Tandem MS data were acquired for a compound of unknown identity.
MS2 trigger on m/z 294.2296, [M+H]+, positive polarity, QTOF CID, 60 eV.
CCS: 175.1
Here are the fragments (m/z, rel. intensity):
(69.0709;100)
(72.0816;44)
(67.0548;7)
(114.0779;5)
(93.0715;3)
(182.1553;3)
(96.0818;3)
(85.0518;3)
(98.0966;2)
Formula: C15H27N5O
Smiles: C1CCCCCC(C(=O)N(CCc2nn[nH]n2)C(C)C)C1
Name: N-(propan-2-yl)-N-[2-(2H-1,2,3,4-tetrazol-5-yl)ethyl]cyclooctanecarboxamide
